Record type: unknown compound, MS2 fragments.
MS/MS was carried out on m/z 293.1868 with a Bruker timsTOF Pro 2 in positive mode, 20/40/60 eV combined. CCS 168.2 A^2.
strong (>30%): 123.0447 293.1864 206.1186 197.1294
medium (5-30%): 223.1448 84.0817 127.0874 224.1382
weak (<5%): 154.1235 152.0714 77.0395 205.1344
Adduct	[M+H]+
Formula	C16H24N2O3
Name	N-[1-(3,4-dimethylfuran-2-carbonyl)piperidin-3-yl]-2-methylpropanamide
Smiles	Cc1coc(C(=O)N2CCCC(NC(=O)C(C)C)C2)c1C
